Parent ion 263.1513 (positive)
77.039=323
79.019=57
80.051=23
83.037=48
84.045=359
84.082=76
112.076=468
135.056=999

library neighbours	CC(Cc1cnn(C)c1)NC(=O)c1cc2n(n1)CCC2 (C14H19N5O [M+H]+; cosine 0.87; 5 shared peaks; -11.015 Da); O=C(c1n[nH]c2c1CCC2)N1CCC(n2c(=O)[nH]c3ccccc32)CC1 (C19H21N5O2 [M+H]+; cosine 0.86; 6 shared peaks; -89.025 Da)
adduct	[M+H]+
neutral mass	262.1430
candidate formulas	C10H19FN4O3 (-0.4 ppm), C13H18N4O2 (+4.0 ppm), C8H18F4N4O (+9.0 ppm), C12H22O6 (+9.1 ppm); 10 CHNOPSFCl formulas within 10 ppm
formula	C13H18N4O2
fragments	135.056 C7H7N2O+; 112.076 C6H10NO+; 84.082 C5H10N+; 84.045 C4H6NO+; 79.019 C5H3O+
rdbe	7
smiles	CCN1CC(NC(=O)c2cc3n(n2)CCC3)CC1=O
instrument	Bruker timsTOF Pro 2
collision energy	60 eV
